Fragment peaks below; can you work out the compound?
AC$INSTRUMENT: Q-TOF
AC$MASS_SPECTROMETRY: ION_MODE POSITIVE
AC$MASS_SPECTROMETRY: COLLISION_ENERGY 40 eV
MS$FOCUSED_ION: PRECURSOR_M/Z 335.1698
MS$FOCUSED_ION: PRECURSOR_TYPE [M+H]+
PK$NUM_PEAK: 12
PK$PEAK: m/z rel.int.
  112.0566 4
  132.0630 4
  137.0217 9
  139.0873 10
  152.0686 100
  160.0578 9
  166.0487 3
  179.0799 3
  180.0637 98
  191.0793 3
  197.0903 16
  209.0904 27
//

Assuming [M+H]+, subtracting the adduct gives 335.1698 - 1.0073 = 334.1625 Da for the neutral.
37 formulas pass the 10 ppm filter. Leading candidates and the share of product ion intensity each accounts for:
C14H21F3N4O2 +2.6 ppm, 100%
C12H18N10O2 +3.3 ppm, 99%
C14H24F2N4OS -4.1 ppm, 99%
C16H22N4O4 -4.7 ppm, 99%
Of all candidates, C14H21F3N4O2 explains the product ions best (+2.6 ppm, RDBE 5).
Major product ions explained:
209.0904 C8H12F3N2O+, loss of C6H10N2O
197.0903 C7H12F3N2O+, loss of C7H10N2O
180.0637 C7H9F3NO+, loss of C7H13N3O
152.0686 C6H9F3N+, loss of C8H13N3O2
137.0217 C5H4F3O+, loss of C9H18N4O
Q: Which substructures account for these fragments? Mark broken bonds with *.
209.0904 *CNC(=O)C1CN(C)CC1C(F)(F)F
197.0903 *NC(=O)C1CN(C)CC1C(F)(F)F
180.0637 *C(=O)C1CN(C)CC1C(F)(F)F
152.0686 *C1CN(C)CC1C(F)(F)F
The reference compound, CC(C)c1noc(CCNC(=O)C2CN(C)CC2C(F)(F)F)n1, has the formula C14H21F3N4O2.
